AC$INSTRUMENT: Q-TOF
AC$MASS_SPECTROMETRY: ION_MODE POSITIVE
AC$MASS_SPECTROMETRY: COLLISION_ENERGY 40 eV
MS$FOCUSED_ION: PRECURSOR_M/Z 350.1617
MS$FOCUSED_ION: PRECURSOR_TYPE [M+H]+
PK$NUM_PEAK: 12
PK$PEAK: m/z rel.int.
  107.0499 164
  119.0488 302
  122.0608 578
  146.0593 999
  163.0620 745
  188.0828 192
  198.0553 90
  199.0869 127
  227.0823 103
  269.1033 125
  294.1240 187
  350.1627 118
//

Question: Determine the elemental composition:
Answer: C19H19N5O2
Question: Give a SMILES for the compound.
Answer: c1cc(C(=O)NCc2ccccc2OCC2CC2)cc(-n2cncn2)n1
